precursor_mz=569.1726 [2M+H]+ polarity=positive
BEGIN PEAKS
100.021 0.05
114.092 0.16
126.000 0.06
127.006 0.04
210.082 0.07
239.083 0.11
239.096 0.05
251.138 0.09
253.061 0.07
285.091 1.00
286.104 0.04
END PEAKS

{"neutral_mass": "284.0831", "formula": "C12H16N2O4S", "fragments": "285.091 C12H17N2O4S+; 126.000 C5H4NOS+; 114.092 C6H12NO+; 100.021 C4H6NS+", "name": "2-(methoxymethyl)-1-(4-methyl-1,3-thiazole-5-carbonyl)pyrrolidine-2-carboxylic acid", "smiles": "C1(COC)(C(=O)O)CCCN1C(=O)c1scnc1C", "instrument": "Bruker timsTOF Pro 2", "collision_energy": "20/40/60 eV combined", "ccs": "222.0"}
